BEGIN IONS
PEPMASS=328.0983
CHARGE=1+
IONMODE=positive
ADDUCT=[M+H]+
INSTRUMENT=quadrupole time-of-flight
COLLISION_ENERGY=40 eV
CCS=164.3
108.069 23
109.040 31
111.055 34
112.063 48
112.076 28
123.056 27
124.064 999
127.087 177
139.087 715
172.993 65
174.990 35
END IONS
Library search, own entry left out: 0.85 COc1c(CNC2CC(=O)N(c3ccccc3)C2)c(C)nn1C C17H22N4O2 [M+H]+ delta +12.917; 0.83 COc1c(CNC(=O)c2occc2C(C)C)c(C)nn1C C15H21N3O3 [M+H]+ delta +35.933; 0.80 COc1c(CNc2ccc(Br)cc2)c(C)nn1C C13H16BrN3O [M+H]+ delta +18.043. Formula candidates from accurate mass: C15H19Cl2N3O (+1.5 ppm), C6H17F4N7S2 (-3.9 ppm), C12H23FNO2PS2 (+5.6 ppm); 67 CHNOPSFCl formulas within 10 ppm. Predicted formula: C15H19Cl2N3O. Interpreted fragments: 172.993 C8H7Cl2+; 139.087 C7H11N2O+; 127.087 C6H11N2O+; 112.063 C5H8N2O+; 111.055 C5H7N2O+. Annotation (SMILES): COc1c(CNC(C)c2ccc(Cl)c(Cl)c2)c(C)nn1C.
